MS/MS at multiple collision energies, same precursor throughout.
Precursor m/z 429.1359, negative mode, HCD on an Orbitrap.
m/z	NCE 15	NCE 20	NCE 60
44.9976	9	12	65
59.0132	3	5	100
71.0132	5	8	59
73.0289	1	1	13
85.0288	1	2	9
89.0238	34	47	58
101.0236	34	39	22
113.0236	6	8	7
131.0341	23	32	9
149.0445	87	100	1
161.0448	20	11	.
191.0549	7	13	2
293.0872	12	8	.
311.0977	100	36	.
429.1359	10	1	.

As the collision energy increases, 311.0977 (C11H19O10-) gives way to 59.0132 (C2H3O2-) as the dominant ion.
{"adduct": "[M+HCOO]-", "fragments": "311.0977 C11H19O10-; 293.0872 C11H17O9-; 191.0549 C7H11O6-; 161.0448 C6H9O5-; 149.0445 C5H9O5-; 131.0341 C5H7O4-; 101.0236 C4H5O3-; 89.0238 C3H5O3-", "formula": "C13H24N2O11", "class": "Organic oxygen compounds > Organooxygen compounds", "smiles": "C[N+]([O-])=NCOC1OC(COC2OCC(O)C(O)C2O)C(O)C(O)C1O", "name": "Macrozamin", "reported_from": "Cycas revoluta, Cycas media"}
